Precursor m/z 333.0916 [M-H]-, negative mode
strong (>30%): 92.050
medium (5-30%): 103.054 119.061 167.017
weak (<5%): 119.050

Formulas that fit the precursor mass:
C16H18N2O4S (+0.4 ppm), C12H21ClF2O6 (-1.8 ppm), C11H19ClN6O2S (+3.0 ppm), C17H19FN2S2 (+4.5 ppm), C19H20ClFS (+9.1 ppm); 85 CHNOPSFCl formulas within 10 ppm
Chemical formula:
C16H18N2O4S
Parent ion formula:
C16H17N2O4S-
Q: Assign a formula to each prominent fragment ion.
167.017 C8H7O2S-, 119.061 C7H7N2-, 119.050 C8H7O-, 103.054 C8H7-, 92.050 C6H6N-
Which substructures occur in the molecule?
carboxylic acid; sulfonamide; benzene ring; pyridine
Proposed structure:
CCc1ccc(S(=O)(=O)NCCc2ccccn2)cc1C(=O)O
Which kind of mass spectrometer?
Bruker timsTOF Pro 2
Energy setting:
60 eV
Collision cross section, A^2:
194.2
